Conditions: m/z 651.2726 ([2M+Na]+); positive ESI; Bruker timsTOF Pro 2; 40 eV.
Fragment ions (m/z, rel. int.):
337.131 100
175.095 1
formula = C13H22N4O3S
